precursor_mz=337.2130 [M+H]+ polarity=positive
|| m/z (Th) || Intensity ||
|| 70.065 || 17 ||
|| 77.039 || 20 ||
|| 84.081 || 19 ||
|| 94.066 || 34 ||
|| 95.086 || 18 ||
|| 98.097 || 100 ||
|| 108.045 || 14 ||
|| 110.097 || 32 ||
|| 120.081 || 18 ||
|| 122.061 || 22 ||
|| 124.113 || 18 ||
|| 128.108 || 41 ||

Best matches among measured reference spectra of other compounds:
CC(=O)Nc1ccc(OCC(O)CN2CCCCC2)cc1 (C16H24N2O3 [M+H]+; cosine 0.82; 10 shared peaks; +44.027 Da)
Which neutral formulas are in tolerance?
C15H29FN2O5 (-1.0 ppm), C18H28N2O4 (+2.4 ppm), C13H29ClN6O2 (+5.0 ppm); 25 CHNOPSFCl formulas within 10 ppm
Provide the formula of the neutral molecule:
C18H28N2O4
Deduce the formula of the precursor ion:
C18H29N2O4+
Fragment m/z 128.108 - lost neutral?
C11H15NO3
Unsaturation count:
6
Give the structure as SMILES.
CC(=O)Nc1ccc(OCC(O)CN2CCCCC2CCO)cc1
Instrument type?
Bruker timsTOF Pro 2
Which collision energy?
60 eV
CCS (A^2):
175.1
